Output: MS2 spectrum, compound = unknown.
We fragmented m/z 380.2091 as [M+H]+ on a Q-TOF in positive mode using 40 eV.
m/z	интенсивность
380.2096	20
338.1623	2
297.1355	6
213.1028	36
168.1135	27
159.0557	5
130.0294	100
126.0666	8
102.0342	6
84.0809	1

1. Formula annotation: C21H25N5O2
2. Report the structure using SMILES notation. CC(C)N(C)c1cnn(C2CCCN(C(=O)c3ccc(C#N)cc3)C2)c(=O)c1
3. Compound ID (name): 4-(3-{4-[methyl(propan-2-yl)amino]-6-oxo-1,6-dihydropyridazin-1-yl}piperidine-1-carbonyl)benzonitrile
